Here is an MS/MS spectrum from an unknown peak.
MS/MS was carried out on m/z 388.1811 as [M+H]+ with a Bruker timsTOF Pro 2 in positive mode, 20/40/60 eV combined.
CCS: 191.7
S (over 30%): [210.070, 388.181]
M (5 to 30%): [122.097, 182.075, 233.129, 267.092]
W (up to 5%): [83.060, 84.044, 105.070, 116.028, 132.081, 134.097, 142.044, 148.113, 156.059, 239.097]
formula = C19H25N5O2S
smiles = C=CCn1c(C)nnc1SC(C)C(=O)NCC(=O)Nc1c(C)cccc1C
